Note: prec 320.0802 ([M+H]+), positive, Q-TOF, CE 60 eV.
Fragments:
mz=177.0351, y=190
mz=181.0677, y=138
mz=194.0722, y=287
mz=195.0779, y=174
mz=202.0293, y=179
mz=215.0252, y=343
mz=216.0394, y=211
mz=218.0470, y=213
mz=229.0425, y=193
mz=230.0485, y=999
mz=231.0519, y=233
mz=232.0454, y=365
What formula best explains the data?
C15H14ClN3O3
Structure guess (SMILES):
c1(C#N)cnc2c(Cl)cc(C)cc2c1NCC(C)(O)C(=O)O
What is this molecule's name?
3-[(8-chloro-3-cyano-6-methylquinolin-4-yl)amino]-2-hydroxy-2-methylpropanoic acid
